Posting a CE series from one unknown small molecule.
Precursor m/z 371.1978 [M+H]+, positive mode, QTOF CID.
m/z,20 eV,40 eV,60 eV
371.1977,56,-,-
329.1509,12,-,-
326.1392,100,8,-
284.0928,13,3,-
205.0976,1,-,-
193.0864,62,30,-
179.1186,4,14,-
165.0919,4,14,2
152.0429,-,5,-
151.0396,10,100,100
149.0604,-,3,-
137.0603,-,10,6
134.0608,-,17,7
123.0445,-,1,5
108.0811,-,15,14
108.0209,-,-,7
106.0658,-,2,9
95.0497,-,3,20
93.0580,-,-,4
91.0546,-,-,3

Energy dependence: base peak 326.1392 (C19H20NO4+) at low CE -> 151.0396 (C8H7O3+) at high CE.
fragments: 329.1509 C18H21N2O4+, 326.1392 C19H20NO4+, 284.0928 C16H14NO4+, 193.0864 C11H13O3+, 179.1186 C10H15N2O+, 165.0919 C10H13O2+, 151.0396 C8H7O3+, 137.0603 C8H9O2+
formula: C21H26N2O4
smiles: CCCOc1cc(OC)ccc1C(=O)Nc1cc(C(=O)NCC)ccc1C
